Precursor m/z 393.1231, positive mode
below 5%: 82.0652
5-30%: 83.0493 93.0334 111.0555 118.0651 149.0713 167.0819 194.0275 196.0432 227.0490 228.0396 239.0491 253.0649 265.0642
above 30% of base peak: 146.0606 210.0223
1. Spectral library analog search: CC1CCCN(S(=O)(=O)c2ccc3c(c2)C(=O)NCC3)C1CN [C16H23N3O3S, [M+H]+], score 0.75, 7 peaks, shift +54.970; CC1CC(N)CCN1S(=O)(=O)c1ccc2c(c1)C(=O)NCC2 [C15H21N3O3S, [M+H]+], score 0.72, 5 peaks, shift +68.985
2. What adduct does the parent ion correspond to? [M+H]+
3. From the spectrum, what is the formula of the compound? C17H20N4O5S
4. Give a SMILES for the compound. c12ccc(S(=O)(=O)NCC3CCC(c4nc(C)no4)O3)cc1C(=O)NCC2
5. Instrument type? Bruker timsTOF Pro 2
6. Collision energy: 40 eV
7. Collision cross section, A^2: 181.5
